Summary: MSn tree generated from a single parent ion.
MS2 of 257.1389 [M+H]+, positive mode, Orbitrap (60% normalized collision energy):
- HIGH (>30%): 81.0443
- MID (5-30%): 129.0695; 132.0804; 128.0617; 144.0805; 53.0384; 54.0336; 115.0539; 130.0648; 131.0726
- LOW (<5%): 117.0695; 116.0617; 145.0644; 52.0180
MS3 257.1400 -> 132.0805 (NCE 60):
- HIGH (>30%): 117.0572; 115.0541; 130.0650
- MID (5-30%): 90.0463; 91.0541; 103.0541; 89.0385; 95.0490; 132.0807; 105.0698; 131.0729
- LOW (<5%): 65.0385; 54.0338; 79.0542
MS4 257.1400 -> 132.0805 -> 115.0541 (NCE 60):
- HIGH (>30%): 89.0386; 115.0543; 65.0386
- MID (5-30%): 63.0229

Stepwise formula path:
C14H17N4O+ -(C5H7N3O)-> C9H10N+ -(H3N)-> C9H7+
Formula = C14H16N4O
Smiles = n1(CC(=O)NC2Cc3ccccc3C2N)cccn1
